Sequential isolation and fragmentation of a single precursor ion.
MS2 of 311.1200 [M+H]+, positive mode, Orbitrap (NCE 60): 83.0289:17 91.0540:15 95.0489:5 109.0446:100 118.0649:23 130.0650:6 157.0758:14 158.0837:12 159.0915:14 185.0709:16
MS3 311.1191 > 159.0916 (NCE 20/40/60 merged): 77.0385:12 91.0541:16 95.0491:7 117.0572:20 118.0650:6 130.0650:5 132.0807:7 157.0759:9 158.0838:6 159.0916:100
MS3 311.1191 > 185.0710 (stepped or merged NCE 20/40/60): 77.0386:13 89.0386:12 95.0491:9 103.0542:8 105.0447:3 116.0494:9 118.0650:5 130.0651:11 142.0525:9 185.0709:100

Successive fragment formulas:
C18H16FN2O2+ -(C8H5FO2)-> C10H11N2+
C18H16FN2O2+ -(C7H7FO)-> C11H9N2O+
- What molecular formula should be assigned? C18H15FN2O2
- Structure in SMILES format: Cc1c(F)cccc1OC(=O)c1cnn(-c2ccccc2)c1C
